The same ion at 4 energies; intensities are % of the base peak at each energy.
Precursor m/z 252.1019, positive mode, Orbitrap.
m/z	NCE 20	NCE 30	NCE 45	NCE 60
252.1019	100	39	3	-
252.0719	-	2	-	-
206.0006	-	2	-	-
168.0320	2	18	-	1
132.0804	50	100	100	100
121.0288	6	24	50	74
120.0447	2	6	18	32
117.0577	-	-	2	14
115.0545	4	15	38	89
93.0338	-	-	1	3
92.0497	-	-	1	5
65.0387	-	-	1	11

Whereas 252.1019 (C16H14NO2+) is the most intense fragment under gentle conditions, 132.0804 (C9H10N+) prevails under harsh ones.
Adduct	[M+H]+
Fragments	132.0804 C9H10N+; 121.0288 C7H5O2+; 120.0447 C7H6NO+; 117.0577 C8H7N+; 115.0545 C9H7+; 65.0387 C5H5+
Formula	C16H13NO2
Smiles	Oc1ccccc1C1=NC2c3ccccc3CC2O1
